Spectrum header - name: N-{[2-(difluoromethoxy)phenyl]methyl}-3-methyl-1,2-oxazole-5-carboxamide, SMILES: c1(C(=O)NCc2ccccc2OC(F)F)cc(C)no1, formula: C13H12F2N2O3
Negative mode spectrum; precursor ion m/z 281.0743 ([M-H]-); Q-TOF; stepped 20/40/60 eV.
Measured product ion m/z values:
strong (>30%): 231.078 [C12H11N2O3-] 125.036 [C5H5N2O2-]
medium (5-30%): 241.061 [C13H9N2O3-] 198.037 146.061 132.045 [C8H6NO-] 93.035 [C6H5O-]
weak (<5%): 241.070 196.058 172.039 148.040 [C8H6NO2-] 146.066 120.045 [C7H6NO-]
